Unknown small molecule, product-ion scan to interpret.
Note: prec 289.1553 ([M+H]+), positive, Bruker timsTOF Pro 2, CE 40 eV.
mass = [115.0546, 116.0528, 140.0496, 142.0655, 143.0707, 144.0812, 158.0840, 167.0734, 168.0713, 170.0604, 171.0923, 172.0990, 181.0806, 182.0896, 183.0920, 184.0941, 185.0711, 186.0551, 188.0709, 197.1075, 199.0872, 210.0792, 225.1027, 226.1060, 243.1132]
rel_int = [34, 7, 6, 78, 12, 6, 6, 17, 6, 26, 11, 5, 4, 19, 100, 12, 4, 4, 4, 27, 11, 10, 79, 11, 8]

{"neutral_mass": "288.1474", "precursor_ion": "C16H21N2O3+", "fragments": "225.1027 C14H13N2O+, 199.0872 C12H11N2O+, 197.1075 C13H13N2+, 183.0920 C12H11N2+, 171.0923 C11H11N2+, 170.0604 C11H8NO+, 167.0734 C12H9N+, 142.0655 C10H8N+", "formula": "C16H20N2O3", "rdbe": "8", "smiles": "N(CC(C)O)c1nc2ccccc2c(C)c1C(=O)OCC", "name": "ethyl 2-[(2-hydroxypropyl)amino]-4-methylquinoline-3-carboxylate"}
